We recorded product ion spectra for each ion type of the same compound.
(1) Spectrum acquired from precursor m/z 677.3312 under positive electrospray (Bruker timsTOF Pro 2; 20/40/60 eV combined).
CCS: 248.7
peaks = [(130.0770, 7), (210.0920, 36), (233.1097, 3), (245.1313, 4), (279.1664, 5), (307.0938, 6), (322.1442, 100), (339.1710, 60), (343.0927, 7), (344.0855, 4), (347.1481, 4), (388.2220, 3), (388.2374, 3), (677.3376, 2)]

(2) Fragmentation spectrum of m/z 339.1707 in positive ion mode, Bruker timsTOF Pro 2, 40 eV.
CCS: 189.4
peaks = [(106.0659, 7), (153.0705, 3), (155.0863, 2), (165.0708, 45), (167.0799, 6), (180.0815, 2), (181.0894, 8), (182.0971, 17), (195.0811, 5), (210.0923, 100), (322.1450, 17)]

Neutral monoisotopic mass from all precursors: 338.1620 from 677.3312 as [2M+H]+, 338.1634 from 339.1707 as [M+H]+.
{"formula": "C20H22N2O3", "fragments": "from the [2M+H]+ precursor, 339.1710 C20H23N2O3+; 322.1442 C20H20NO3+; 210.0920 C14H12NO+", "smiles": "NCc1ccc(-c2cccc(C(=O)NC3CCC(C(=O)O)C3)c2)cc1"}
